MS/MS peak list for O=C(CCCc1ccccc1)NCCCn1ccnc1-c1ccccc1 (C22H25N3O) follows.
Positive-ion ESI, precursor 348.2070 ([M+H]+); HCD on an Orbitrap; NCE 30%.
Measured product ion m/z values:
m/z: 145.0758 | I: 0.05 "C9H9N2+"; m/z: 147.0802 | I: 0.12 "C10H11O+"; m/z: 204.1383 | I: 1.00 "C13H18NO+"; m/z: 348.2074 | I: 0.02 "C22H26N3O+".
